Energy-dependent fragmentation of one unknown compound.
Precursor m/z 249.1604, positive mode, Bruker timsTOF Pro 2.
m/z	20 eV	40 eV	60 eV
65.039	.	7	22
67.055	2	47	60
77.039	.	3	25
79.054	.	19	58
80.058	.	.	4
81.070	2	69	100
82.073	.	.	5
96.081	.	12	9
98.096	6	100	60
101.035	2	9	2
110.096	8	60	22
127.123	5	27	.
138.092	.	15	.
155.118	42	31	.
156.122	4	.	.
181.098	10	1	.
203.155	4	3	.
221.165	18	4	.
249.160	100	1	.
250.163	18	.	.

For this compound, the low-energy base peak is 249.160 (C14H21N2O2+) and the high-energy base peak is 81.070 (C6H9+).
What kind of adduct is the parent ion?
[M+H]+
What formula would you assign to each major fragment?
221.165 C13H21N2O+; 155.118 C8H15N2O+; 138.092 C8H12NO+; 127.123 C7H15N2+; 110.096 C7H12N+; 98.096 C6H12N+; 96.081 C6H10N+; 81.070 C6H9+
Elemental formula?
C14H20N2O2
Exam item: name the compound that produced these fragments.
4-(cyclopent-3-ene-1-carbonyl)-decahydroquinoxalin-2-one
Proposed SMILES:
O=C1CN(C(=O)C2CC=CC2)C2CCCCC2N1
